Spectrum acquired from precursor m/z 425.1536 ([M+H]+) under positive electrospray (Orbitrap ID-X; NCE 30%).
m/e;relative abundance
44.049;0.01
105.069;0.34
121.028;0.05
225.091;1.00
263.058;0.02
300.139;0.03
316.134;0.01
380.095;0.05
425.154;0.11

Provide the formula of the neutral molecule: C23H24N2O4S
Proposed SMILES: CN(C)S(=O)(=O)c1ccc(NC(=O)c2ccc(OCCc3ccccc3)cc2)cc1
